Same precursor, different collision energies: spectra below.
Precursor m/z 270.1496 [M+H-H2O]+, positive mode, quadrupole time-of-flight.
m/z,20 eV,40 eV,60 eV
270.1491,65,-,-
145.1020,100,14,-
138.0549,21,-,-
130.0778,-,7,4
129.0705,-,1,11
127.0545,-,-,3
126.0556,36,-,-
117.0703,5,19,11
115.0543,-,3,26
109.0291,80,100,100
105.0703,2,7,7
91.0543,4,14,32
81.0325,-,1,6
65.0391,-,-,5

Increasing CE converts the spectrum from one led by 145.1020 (C11H13+) to one led by 109.0291 (C6H5O2+).
Peak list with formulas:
145.1020 C11H13+; 138.0549 C7H8NO2+; 129.0705 C10H9+; 126.0556 C6H8NO2+; 117.0703 C9H9+; 115.0543 C9H7+; 109.0291 C6H5O2+; 91.0543 C7H7+
MolecularFormula:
C17H21NO3
Any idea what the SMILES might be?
Cc1ccoc1C(=O)NCC(C)(CO)Cc1ccccc1
